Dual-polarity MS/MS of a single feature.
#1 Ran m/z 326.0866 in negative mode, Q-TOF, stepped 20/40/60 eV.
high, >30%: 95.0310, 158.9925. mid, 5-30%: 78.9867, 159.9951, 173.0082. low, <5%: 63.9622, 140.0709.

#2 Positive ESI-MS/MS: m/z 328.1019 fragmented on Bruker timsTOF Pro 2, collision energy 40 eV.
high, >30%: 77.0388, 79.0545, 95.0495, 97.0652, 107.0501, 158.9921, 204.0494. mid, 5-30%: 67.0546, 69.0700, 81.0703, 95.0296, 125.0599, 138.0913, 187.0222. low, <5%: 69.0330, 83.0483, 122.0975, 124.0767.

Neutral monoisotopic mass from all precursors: 327.0939 from 326.0866 as [M-H]-; 327.0946 from 328.1019 as [M+H]+.
{"formula": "C15H18FNO4S", "fragments": "from the [M-H]- precursor, 173.0082 C7H6FO2S-, 158.9925 C6H4FO2S-, 140.0709 C7H10NO2-, 95.0310 C6H4F-, 78.9867 CH3O2S-", "smiles": "O=C(NCCS(=O)(=O)c1ccc(F)cc1)C1CC12CCOC2"}
